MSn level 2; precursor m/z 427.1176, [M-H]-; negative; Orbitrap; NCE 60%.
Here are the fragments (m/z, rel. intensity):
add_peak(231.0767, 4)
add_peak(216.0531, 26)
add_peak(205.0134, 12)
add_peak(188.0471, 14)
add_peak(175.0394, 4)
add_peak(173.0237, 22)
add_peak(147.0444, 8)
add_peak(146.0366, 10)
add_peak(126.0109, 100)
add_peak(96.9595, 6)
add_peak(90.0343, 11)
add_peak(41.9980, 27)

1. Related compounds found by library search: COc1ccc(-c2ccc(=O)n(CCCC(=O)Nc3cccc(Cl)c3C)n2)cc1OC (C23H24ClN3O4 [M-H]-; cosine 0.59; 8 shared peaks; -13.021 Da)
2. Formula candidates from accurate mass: C21H21ClN4O4 (-0.6 ppm), C12H20ClF3N10S (+3.5 ppm), C16H29O9PS (-4.9 ppm); 125 CHNOPSFCl formulas within 5 ppm
3. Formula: C21H21ClN4O4
4. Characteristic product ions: 41.9980 = cyanate
5. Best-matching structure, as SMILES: COc1ccc(-c2ccc(=O)n(CCNC(=O)Nc3ccccc3Cl)n2)cc1OC
